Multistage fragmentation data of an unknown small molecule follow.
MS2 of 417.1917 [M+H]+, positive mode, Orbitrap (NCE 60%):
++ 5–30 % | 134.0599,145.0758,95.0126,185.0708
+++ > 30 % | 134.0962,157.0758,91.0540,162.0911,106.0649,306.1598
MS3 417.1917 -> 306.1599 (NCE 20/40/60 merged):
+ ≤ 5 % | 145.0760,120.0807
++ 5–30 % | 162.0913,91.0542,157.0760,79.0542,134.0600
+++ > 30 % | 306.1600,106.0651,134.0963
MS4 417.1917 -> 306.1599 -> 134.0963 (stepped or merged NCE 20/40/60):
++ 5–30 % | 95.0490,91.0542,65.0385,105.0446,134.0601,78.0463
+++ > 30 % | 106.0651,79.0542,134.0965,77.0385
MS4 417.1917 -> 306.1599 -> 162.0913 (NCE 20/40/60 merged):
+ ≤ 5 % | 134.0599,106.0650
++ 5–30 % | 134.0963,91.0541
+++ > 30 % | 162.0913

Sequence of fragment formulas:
C24H25N4O3+ -(C5H5NO2)-> C19H20N3O+ -(C10H8N2O)-> C9H12N+
C24H25N4O3+ -(C5H5NO2)-> C19H20N3O+ -(C9H8N2)-> C10H12NO+
Which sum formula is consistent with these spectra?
C24H24N4O3
SMILES:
CCN(C(=O)Cn1c(C(C)NC(=O)c2ccco2)nc2ccccc21)c1ccccc1
